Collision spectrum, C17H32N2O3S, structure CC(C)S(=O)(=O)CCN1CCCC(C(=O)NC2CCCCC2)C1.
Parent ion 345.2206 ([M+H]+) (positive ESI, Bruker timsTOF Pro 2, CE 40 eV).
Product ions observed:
84.0812(18%); 110.0970(25%); 111.1047(30%); 138.0917(21%); 176.0745(39%); 203.0854(15%); 218.1218(100%); 223.1813(28%); 237.1968(14%); 245.1330(24%); 246.1177(23%); 345.2223(18%)
